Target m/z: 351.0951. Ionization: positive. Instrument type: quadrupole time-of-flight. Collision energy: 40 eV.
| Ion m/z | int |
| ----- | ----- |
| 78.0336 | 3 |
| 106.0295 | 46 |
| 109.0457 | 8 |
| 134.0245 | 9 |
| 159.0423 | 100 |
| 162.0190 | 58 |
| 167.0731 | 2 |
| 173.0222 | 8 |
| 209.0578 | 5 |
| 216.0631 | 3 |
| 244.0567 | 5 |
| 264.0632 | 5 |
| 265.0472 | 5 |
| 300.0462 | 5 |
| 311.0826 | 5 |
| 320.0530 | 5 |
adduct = [M+H]+
neutral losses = CH5N (methylamine) to 320.0530
formula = C17H13F3N2O3
smiles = o1cnc(C(=O)N(C)Cc2cccc(C(F)(F)F)c2)c1-c1ccco1
name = 5-(furan-2-yl)-N-methyl-N-{[3-(trifluoromethyl)phenyl]methyl}-1,3-oxazole-4-carboxamide
